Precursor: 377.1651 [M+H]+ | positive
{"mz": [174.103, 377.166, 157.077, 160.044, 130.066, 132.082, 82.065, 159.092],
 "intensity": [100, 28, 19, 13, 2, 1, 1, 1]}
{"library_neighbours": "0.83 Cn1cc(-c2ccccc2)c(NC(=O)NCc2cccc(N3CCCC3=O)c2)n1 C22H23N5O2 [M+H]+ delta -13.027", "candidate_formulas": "C18H24N4O3S (+2.4 ppm), C14H23F2N6O2P (-2.6 ppm), C15H23ClF2N6O (-3.1 ppm), C14H28F3N2O2PS (+4.5 ppm); 98 CHNOPSFCl formulas within 10 ppm", "formula": "C18H24N4O3S", "fragments": "174.103 C10H12N3+, 160.044 C6H10NO2S+", "groups": "sulfonamide; pyridine; piperidine", "smiles": "CS(=O)(=O)N1CCC(Cc2nc(-c3nccc4c3CCCC4)no2)CC1", "instrument": "Bruker timsTOF Pro 2", "collision_energy": "40 eV", "ccs": "183.8"}
